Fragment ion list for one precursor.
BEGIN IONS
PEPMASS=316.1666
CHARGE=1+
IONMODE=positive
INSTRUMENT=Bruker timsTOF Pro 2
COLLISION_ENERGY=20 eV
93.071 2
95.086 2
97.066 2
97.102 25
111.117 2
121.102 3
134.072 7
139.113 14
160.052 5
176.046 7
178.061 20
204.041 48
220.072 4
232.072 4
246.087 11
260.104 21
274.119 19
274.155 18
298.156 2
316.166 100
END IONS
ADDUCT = [M+H-H2O]+
NEUTRAL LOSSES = C3H6 (propene) to 274.119
FORMULA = C17H23N3O4
RDBE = 8
SMILES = CCCC(O)(CCC)CC(=O)Nc1cccc(-c2noc(=O)[nH]2)c1
